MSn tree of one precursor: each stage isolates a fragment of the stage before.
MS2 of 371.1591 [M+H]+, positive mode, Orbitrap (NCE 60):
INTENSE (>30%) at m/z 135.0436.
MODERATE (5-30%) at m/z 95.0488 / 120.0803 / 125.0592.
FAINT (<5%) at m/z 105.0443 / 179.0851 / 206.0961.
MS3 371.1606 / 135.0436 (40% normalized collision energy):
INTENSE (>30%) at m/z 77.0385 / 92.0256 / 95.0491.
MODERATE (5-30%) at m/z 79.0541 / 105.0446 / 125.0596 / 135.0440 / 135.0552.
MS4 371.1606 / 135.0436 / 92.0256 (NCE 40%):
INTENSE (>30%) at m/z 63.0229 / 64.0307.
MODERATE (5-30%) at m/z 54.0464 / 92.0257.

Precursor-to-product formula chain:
C20H23N2O5+, minus C12H16N2O3 gives C8H7O2+, minus C2H3O gives C6H4O+
Question: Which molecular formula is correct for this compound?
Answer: C20H22N2O5
Question: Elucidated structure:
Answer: c1cc(OC)ccc1C(=O)NCC(=O)NC(Cc1ccccc1)C(=O)OC
